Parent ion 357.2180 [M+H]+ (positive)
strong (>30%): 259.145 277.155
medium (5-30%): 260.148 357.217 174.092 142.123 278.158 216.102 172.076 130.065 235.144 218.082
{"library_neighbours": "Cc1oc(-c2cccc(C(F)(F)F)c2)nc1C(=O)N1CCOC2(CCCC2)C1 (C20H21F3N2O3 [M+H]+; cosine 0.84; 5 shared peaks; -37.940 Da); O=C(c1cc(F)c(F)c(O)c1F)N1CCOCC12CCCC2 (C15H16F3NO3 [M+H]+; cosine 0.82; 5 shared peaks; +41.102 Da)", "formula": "C21H28N2O3", "fragments": "277.155 C15H21N2O3+; 259.145 C15H19N2O2+; 216.102 C13H14NO2+; 174.092 C11H12NO+; 142.123 C8H16NO+", "smiles": "CC(=O)N1CC(CCC(=O)N2CCOCC23CCCC3)c2ccccc21", "instrument": "Bruker timsTOF Pro 2", "collision_energy": "20 eV", "ccs": "181.7"}
